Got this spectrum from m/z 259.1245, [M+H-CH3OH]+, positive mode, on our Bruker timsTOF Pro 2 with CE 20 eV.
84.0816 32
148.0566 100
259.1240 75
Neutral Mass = 290.1431
Candidate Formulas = C16H19FN2O2 (+1.3 ppm), C11H19F5N2O (+5.8 ppm), C9H16F2N8O (+6.6 ppm), C14H18F4N2 (+9.7 ppm); 19 CHNOPSFCl formulas within 10 ppm
Formula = C16H19FN2O2
Precursor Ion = C15H16FN2O+
Name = 2-(6-fluoro-1H-indol-3-yl)-N-[(1R,2S)-2-(methoxymethyl)cyclobutyl]acetamide
Smiles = Fc1ccc2c(CC(=O)NC3CCC3COC)c[nH]c2c1
